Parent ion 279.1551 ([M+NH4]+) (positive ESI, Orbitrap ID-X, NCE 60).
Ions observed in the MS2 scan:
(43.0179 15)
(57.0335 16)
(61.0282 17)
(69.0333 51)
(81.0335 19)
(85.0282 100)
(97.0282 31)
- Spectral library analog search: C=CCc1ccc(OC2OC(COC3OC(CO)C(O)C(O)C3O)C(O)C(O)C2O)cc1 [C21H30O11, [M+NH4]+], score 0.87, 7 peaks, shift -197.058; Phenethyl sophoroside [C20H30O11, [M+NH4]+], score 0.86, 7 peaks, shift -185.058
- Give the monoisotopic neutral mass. 261.1212
- Which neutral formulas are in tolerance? C7H15F4N5O (0.0 ppm), C11H19NO6 (+0.1 ppm), C7H16ClN9 (-1.7 ppm), C9H19ClF3N3 (-2.6 ppm); 7 CHNOPSFCl formulas within 5 ppm
- Elemental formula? C11H19NO6
- Peak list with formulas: 97.0282 C5H5O2+, 85.0282 C4H5O2+, 81.0335 C5H5O+, 69.0333 C4H5O+, 61.0282 C2H5O2+, 57.0335 C3H5O+, 43.0179 C2H3O+
- Putative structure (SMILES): CC(C#N)C(C)OC1OC(CO)C(O)C(O)C1O
